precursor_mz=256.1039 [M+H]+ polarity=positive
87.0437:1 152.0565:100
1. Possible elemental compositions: C7H15F2N5OS (+0.3 ppm), C9H13N5O4 (-0.5 ppm), C9H19ClFN3S (-2.4 ppm), C11H20Cl2FN (+3.7 ppm); 7 CHNOPSFCl formulas within 5 ppm
2. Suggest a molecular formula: C9H13N5O4
3. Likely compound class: Imidazopyrimidines / Purines and purine derivatives
4. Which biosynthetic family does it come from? Alkaloids; Pseudoalkaloids; pteridine alkaloids
5. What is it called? Ganciclovir
6. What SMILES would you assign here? Nc1nc(=O)c2ncn(COC(CO)CO)c2[nH]1
7. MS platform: Orbitrap ID-X
8. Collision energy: NCE 20
